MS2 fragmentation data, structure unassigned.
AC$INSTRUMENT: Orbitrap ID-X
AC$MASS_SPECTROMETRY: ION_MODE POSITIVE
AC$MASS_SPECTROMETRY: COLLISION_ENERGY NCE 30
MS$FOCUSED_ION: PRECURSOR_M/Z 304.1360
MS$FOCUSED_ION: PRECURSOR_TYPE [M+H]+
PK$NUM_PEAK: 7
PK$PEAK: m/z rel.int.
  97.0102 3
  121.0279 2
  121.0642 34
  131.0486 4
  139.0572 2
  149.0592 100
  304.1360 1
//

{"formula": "C17H21NO2S", "rdbe": "8", "groups": "amide, benzene ring, thiophene", "smiles": "CCOc1ccccc1C(=O)NCC(C)(C)c1ccsc1"}
